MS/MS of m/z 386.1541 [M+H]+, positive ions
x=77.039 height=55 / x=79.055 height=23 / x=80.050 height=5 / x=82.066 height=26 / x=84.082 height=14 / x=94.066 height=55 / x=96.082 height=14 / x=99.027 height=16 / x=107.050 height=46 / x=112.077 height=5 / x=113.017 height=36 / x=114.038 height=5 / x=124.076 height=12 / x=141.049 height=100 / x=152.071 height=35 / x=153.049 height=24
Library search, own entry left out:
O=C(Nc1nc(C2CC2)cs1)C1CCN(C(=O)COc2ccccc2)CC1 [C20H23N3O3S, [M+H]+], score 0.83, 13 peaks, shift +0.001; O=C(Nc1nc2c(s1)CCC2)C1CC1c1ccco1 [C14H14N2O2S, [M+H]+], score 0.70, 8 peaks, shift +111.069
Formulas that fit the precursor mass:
C20H23N3O3S (+2.1 ppm), C20H26ClF2NS (+6.7 ppm), C10H25ClN9O3P (-9.9 ppm); 104 CHNOPSFCl formulas within 10 ppm
Chemical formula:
C20H23N3O3S
Key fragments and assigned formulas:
141.049 C6H9N2S+; 94.066 C6H8N+; 77.039 C6H5+
SMILES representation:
O=C(Nc1nc(C2CC2)cs1)C1CCCN(C(=O)COc2ccccc2)C1
Instrument:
Bruker timsTOF Pro 2
CE:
60 eV
Collision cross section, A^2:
183.4
